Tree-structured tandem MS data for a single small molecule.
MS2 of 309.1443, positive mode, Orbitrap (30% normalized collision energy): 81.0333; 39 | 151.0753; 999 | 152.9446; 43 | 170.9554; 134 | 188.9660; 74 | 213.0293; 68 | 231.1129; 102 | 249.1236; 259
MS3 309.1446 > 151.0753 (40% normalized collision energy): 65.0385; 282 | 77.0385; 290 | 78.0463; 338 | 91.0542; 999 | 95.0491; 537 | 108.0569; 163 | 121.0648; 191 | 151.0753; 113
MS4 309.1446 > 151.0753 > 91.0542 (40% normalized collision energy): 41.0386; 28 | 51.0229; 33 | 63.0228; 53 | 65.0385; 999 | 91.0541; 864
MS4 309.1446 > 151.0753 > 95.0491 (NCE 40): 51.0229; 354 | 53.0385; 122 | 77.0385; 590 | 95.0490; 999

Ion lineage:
C15H21N2O5+ -(C6H10N2O3)-> C9H11O2+ -(C2H4O2)-> C7H7+
C15H21N2O5+ -(C6H10N2O3)-> C9H11O2+ -(C3H4O)-> C6H7O+
How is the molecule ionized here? [M+H]+
Formula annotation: C15H20N2O5
Which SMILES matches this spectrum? COc1cc(CN2CCNC(=O)C2CC(=O)O)cc(OC)c1
